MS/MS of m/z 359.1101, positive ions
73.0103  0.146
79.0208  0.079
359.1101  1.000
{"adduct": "[M+Na]+", "formula": "C17H20O7", "instrument": "Orbitrap ID-X", "collision_energy": "NCE 20%"}
